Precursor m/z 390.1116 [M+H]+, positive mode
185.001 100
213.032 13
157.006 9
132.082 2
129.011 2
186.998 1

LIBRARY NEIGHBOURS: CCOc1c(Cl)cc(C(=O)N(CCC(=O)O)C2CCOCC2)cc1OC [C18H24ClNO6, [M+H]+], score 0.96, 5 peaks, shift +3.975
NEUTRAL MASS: 389.1030
CANDIDATE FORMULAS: C17H25FNO2PS2 (-1.3 ppm), C20H20ClNO5 (+3.4 ppm), C11H19F4N7S2 (-9.3 ppm); 149 CHNOPSFCl formulas within 10 ppm
FORMULA: C20H20ClNO5
SMILES: CCOc1c(Cl)cc(C(=O)NC2(C(=O)O)Cc3ccccc3C2)cc1OC
INSTRUMENT: Bruker timsTOF Pro 2
COLLISION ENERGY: 40 eV
CCS: 190.7
